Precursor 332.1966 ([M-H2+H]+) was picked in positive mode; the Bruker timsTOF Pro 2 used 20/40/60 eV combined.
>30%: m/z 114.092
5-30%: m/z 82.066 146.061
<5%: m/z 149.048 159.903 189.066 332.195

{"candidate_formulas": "C18H27N3O3 (-0.8 ppm), C12H28N7O2P (+2.3 ppm), C17H32ClNO3 (-6.3 ppm); 17 CHNOPSFCl formulas within 10 ppm", "formula": "C18H27N3O3", "precursor_ion": "C18H26N3O3+", "fragments": "189.066 C10H9N2O2+; 149.048 C8H7NO2+; 114.092 C6H12NO+; 82.066 C5H8N+", "smiles": "COc1cc(C(=O)N2CC(OC)CC2CN2CCCC2)cc(C)n1", "name": "2-methoxy-4-[(2S,4S)-4-methoxy-2-[(pyrrolidin-1-yl)methyl]pyrrolidine-1-carbonyl]-6-methylpyridine"}
